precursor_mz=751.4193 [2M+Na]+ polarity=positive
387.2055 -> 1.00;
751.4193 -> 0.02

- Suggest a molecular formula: C23H28N2O2
- Instrument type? Bruker timsTOF Pro 2
- CE: 20/40/60 eV combined
- Collision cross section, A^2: 275.3
